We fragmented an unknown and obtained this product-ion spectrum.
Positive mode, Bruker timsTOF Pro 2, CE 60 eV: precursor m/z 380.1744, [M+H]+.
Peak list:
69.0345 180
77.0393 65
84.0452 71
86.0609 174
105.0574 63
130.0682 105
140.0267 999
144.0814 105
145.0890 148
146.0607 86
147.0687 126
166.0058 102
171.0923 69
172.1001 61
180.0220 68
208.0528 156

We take [M+H]+, so the intact neutral weighs 380.1744 - 1.0073 = 379.1671 Da.
Of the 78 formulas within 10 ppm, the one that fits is C19H26ClN3O3 (+2.3 ppm, RDBE 8).
Reading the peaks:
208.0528 C11H11ClNO+, loss of C8H16N2O2
166.0058 C8H5ClNO+, loss of C11H22N2O2
145.0890 C10H11N+, loss of C9H16ClN2O3
144.0814 C10H10N+, loss of C9H17ClN2O3
140.0267 C7H7ClN+, loss of C12H20N2O3
86.0609 C4H8NO+, loss of C15H19ClN2O2
69.0345 C4H5O+, loss of C15H22ClN3O2
Pieces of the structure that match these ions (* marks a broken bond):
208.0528 *c1ccc(Cl)c(CN2CCOCC2)c1
140.0267 *Cc1cc(N*)ccc1Cl
86.0609 *N1CCOCC1
69.0345 *C(=O)C1CC1
Result: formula C19H26ClN3O3, SMILES O=C(CCCNC(=O)C1CC1)Nc1ccc(Cl)c(CN2CCOCC2)c1
